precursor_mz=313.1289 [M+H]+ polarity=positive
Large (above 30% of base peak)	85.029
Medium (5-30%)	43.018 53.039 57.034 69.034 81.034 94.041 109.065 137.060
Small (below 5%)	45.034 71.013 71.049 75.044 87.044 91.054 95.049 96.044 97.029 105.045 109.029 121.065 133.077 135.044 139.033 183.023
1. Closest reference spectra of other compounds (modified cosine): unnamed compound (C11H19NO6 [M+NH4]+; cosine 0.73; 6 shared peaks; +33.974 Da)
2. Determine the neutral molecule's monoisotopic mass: 312.1209
3. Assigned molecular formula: C15H20O7
4. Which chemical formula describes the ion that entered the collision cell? C15H21O7+
5. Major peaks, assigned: 109.065 C7H9O+; 85.029 C4H5O2+; 81.034 C5H5O+; 69.034 C4H5O+; 43.018 C2H3O+
6. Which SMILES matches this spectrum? O(C)c1ccc(C2OCC3OC(OC)C(O)C(O)C3O2)cc1
7. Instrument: Orbitrap ID-X
8. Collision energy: NCE 60
